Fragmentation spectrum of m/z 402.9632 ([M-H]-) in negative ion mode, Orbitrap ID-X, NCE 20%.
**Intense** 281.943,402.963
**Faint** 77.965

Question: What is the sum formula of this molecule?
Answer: C13H14BrClN4O2S
Question: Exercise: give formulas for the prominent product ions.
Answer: 281.943 C10H6BrClN3-, 77.965 NO2S-
Question: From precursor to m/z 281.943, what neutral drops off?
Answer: C3H7NO2S
Question: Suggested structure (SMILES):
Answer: CCCNS(=O)(=O)Nc1ncnc(Cl)c1-c1ccc(Br)cc1
